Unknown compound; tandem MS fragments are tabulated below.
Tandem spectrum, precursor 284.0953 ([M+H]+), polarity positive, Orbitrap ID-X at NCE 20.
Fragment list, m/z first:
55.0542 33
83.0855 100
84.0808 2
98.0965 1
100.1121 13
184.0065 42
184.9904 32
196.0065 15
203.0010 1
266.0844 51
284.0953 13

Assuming [M+H]+, subtracting the adduct gives 284.0953 - 1.0073 = 283.0880 Da for the neutral.
5 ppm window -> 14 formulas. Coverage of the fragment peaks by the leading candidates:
C11H11F2N5O2 -0.2 ppm, 79%
C13H17NO4S +0.7 ppm, 100%
C11H19F2NOS2 +1.5 ppm, 100%
C8H18ClN5O2S +3.7 ppm, 89%
C14H10FN5O +3.8 ppm, 79%
Parsimony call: C13H17NO4S (+0.7 ppm, RDBE 6) beats C11H19F2NOS2, which covers the fragments equally but needs more heteroatom kinds.
Key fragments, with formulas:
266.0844 C13H16NO3S+, loss of water (H2O)
196.0065 C8H6NO3S+, loss of C5H12O
184.9904 C7H5O4S+, loss of C6H13N
184.0065 C7H6NO3S+, loss of C6H12O
100.1121 C6H14N+, loss of C7H4O4S
83.0855 C6H11+, loss of C7H7NO4S
55.0542 C4H7+, loss of C9H11NO4S
Identified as CC1CCCCN1S(=O)(=O)c1ccccc1C(=O)O (molecular formula C13H17NO4S).
